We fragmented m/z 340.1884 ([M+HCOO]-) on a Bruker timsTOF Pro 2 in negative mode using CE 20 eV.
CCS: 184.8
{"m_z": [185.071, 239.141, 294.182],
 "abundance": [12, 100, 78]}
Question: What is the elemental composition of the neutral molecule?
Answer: C15H25N3O3
Question: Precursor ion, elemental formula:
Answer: C16H26N3O5-
Question: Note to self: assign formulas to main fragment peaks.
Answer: 294.182 C15H24N3O3-; 239.141 C12H19N2O3-
Question: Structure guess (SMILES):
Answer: C1CCCOC1CCCNC(=O)Nc1c(CC)noc1C
